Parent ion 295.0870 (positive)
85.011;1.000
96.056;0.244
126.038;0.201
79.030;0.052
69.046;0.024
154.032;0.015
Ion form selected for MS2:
[M+H]+
Monoisotopic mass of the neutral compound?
294.0787
What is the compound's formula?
C12H14N4O3S
Calculated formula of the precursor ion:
C12H15N4O3S+
Major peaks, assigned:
126.038 C6H8NS+; 96.056 C4H6N3+; 79.030 C4H3N2+
Sum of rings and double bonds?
8
Inferred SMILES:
Cc1nc(CC(=O)Nc2ccn(CC(=O)O)n2)c(C)s1
Instrument:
Bruker timsTOF Pro 2
Which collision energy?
60 eV
